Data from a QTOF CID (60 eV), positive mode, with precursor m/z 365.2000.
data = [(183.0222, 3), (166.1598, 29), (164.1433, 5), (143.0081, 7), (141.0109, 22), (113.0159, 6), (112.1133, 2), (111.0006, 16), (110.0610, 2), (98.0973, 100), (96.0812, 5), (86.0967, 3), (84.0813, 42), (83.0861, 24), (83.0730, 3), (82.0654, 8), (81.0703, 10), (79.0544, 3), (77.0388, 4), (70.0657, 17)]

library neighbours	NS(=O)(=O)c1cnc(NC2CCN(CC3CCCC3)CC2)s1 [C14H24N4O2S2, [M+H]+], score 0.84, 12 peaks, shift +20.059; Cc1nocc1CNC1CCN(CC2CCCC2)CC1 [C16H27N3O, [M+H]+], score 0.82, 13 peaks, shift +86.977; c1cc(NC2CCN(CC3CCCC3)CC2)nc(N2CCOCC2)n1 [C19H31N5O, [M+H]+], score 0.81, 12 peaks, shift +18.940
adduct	[M+H]+
candidate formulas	C12H27F3N4O5 (-1.7 ppm), C20H29ClN2O2 (+2.7 ppm), C15H29FN4O3S (-4.7 ppm), C16H27F3N4S (+5.1 ppm); 48 CHNOPSFCl formulas within 10 ppm
formula	C20H29ClN2O2
smiles	O=C(CCOc1cccc(Cl)c1)NC1CCN(CC2CCCC2)CC1
name	3-(3-chlorophenoxy)-N-[1-(cyclopentylmethyl)piperidin-4-yl]propanamide
